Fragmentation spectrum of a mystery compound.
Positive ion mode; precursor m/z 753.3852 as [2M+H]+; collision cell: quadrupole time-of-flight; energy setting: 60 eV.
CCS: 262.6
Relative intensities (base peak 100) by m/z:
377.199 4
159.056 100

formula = C22H24N4O2
groups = amide; benzene ring; piperazine; imidazole
smiles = Cc1ccc(CC(=O)N2CCN(C(=O)c3ccc4c(c3)ncn4C)CC2)cc1
